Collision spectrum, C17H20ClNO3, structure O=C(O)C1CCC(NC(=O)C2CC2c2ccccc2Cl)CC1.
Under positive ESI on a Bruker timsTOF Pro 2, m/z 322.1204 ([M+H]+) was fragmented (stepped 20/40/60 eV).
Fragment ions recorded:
79.0543 18
81.0702 67
84.0447 12
109.0650 9
115.0548 24
116.0624 17
117.0698 8
125.0150 22
144.0574 58
179.0257 18
196.0532 84
276.1154 19
322.1215 100
